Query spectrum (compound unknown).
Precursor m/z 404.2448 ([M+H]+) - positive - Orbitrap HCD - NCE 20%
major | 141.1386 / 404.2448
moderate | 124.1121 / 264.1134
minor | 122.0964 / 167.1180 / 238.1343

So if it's [M+H]+, the molecule itself is 404.2448 - 1.0073 = 403.2375 Da.
27 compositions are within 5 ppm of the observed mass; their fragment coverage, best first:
C24H29N5O +0.8 ppm, 100%
C16H31ClFN9 +0.1 ppm, 94%
C21H30FN5O2 -2.1 ppm, 94%
C24H29N5O explains m/z 167.1180 as C9H15N2O+, a fragment for which C16H31ClFN9 has no subformula.
Given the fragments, C24H29N5O is the most plausible formula (+0.8 ppm; RDBE 13).
Fragment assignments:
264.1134 C16H14N3O+, loss of C8H16N2
238.1343 C15H16N3+, loss of C9H14N2O
167.1180 C9H15N2O+, loss of C15H15N3
141.1386 C8H17N2+, loss of C16H13N3O
124.1121 C8H14N+, loss of C16H16N4O
Pieces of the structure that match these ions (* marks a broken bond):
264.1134 *C(=O)NCc1cccc(Cn2cnc3ccccc32)c1
238.1343 *NCc1cccc(Cn2cnc3ccccc32)c1
167.1180 *C(=O)NC1CCN2CCCC2C1
141.1386 *NC1CCN2CCCC2C1
The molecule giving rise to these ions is O=C(NCc1cccc(Cn2cnc3ccccc32)c1)NC1CCN2CCCC2C1 (C24H29N5O).
